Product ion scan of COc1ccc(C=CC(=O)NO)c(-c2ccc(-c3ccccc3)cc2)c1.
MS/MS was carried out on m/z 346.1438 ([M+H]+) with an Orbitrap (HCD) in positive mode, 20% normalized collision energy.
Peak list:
BEGIN PEAKS
176.0711 (5)
253.1016 (4)
270.1043 (4)
271.1124 (26)
285.1277 (12)
287.1071 (3)
300.1391 (6)
313.1229 (100)
328.1339 (6)
346.1440 (18)
END PEAKS
